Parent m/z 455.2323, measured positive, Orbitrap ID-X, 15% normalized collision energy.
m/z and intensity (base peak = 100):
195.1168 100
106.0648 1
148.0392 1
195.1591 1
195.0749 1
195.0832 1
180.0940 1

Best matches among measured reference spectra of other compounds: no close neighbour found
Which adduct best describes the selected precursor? [M+H]+
Which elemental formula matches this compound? C29H30N2O3
Major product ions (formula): 195.1168 C15H15+
Going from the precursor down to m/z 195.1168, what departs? C14H16N2O3
Predicted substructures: amide; benzene ring
What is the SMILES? c1(C(NC(=O)Cc2ccc(OCc3c(C)noc3C)cc2)c2ccc(C)cc2C)ccccc1
